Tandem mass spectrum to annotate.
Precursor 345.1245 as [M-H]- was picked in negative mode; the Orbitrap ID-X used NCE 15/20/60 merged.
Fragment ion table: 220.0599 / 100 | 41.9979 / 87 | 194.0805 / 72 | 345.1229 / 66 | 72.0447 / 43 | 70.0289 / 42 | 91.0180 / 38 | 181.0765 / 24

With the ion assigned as [M-H]-, the free molecule has mass 345.1245 + 1.0073 = 346.1318.
37 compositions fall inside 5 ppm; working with C18H19FN2O4 (-3.2 ppm; RDBE 10).
Reading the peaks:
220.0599 C11H10NO4-, loss of C7H8FN
194.0805 C10H12NO3-, loss of C8H6FNO
91.0180 C6H3O-, loss of C12H15FN2O3
72.0447 C3H6NO-, loss of C15H12FNO3
70.0289 C3H4NO-, loss of C15H14FNO3
41.9979 CNO-, loss of C17H18FNO3; cyanate
Pieces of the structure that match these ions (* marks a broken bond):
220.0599 *C(=O)NCC(C)(O)c1ccc2c(c1)OCO2
194.0805 *NCC(C)(O)c1ccc2c(c1)OCO2
72.0447 *NCC(*)(C)O
70.0289 *NCC(*)(C)O
The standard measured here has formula C18H19FN2O4 and structure CC(O)(CNC(=O)NCc1ccc(F)cc1)c1ccc2c(c1)OCO2.
Stereochemistry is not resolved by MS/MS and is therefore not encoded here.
